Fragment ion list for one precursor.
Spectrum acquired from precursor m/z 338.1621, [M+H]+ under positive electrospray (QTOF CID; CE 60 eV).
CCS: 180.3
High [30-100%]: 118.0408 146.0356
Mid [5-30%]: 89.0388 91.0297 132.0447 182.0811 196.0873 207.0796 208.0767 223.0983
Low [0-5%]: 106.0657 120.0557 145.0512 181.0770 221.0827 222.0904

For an [M+H]+ ion, the uncharged species has mass 338.1621 - 1.0073 = 337.1548 Da.
Neutral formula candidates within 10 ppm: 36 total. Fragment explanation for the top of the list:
C15H20FN5O3 -0.6 ppm, 76%
C16H24N3O3P -2.1 ppm, 73%
C18H19N5O2 +2.8 ppm, 88%
C15H23N5O2S -7.2 ppm, 81%
Consensus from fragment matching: C18H19N5O2 (+2.8 ppm error, RDBE 12).
Main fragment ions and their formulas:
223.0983 C13H11N4+, loss of C5H9NO2
221.0827 C13H9N4+, loss of C5H11NO2
146.0356 C7H4N3O+, loss of C11H16N2O
145.0512 C7H5N4+, loss of C11H15NO2
132.0447 C8H6NO+, loss of C10H14N4O
120.0557 C6H6N3+, loss of C12H14N2O2
118.0408 C6H4N3+, loss of C12H16N2O2
106.0657 C7H8N+, loss of C11H12N4O2
89.0388 C7H5+, loss of C11H15N5O2
Fragment-to-structure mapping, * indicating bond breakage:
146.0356 *C(=O)c1cn2cccnc2n1
120.0557 *c1cn2cccnc2n1
118.0408 *c1cn2cccnc2n1
106.0657 *Nc1ccc(C)c(*)c1
What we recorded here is N-{4-methyl-3-[(propan-2-yl)carbamoyl]phenyl}imidazo[1,2-a]pyrimidine-2-carboxamide, with formula C18H19N5O2 and SMILES Cc1ccc(NC(=O)c2cn3cccnc3n2)cc1C(=O)NC(C)C.
